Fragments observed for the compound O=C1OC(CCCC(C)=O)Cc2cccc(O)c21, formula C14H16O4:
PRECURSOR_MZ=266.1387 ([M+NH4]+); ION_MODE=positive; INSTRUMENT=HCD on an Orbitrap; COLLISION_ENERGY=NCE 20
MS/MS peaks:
165.007; 2
171.081; 24 "C12H11O+"
173.060; 14 "C11H9O2+"
185.096; 5 "C13H13O+"
189.091; 7 "C12H13O2+"
195.081; 3 "C14H11O+"
213.091; 100 "C14H13O2+"
231.102; 91 "C14H15O3+"
249.112; 32 "C14H17O4+"
